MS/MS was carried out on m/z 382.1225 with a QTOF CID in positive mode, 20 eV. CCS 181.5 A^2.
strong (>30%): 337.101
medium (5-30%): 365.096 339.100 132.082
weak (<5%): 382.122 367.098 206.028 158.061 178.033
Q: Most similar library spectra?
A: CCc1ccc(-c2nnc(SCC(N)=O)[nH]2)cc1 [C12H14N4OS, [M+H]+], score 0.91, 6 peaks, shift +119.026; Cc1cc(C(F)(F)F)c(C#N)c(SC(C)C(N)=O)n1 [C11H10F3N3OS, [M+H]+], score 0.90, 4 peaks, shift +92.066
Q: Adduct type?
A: [M+H]+
Q: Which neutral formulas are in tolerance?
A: C20H19N3O3S (+1.3 ppm), C16H18F2N5O2P (-3.7 ppm), C13H20FN3O9 (-8.2 ppm); 130 CHNOPSFCl formulas within 10 ppm
Q: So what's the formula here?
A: C20H19N3O3S
Q: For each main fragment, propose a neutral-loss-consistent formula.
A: 365.096 C20H17N2O3S+; 337.101 C19H17N2O2S+; 132.082 C9H10N+
Q: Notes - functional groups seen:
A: amide, benzene ring, thiophene
Q: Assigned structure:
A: Cc1oc(-c2cccs2)nc1CC(=O)N1Cc2ccccc2CC1C(N)=O
Q: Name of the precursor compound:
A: 2-{2-[5-methyl-2-(thiophen-2-yl)-1,3-oxazol-4-yl]acetyl}-1,2,3,4-tetrahydroisoquinoline-3-carboxamide
